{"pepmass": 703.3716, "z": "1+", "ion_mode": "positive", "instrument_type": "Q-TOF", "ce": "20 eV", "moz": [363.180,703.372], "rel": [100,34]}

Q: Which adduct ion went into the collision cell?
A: [2M+Na]+
Q: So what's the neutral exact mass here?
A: 340.1899
Q: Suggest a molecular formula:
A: C19H24N4O2
Q: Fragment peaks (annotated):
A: 363.180 C19H24N4NaO2+
Q: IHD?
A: 10
